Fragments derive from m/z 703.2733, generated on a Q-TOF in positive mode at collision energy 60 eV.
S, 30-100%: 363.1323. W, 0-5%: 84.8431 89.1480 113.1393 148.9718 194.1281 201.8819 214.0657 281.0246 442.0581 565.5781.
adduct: [2M+Na]+
formula: C19H20N2O4
fragments: 363.1323 C19H20N2NaO4+
smiles: COC(=O)C(Cc1ccccc1)NC(=O)c1ccc(NC(C)=O)cc1
